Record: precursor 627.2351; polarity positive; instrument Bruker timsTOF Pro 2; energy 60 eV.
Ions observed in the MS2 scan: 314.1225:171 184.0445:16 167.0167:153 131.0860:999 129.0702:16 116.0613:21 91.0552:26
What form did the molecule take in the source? [2M+H]+
Top-ranked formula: C18H19NO2S
Ion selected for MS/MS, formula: C36H39N2O4S2+
Which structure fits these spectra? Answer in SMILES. CS(=O)c1ccc(C(=O)NCc2ccc3c(c2)CCC3)cc1
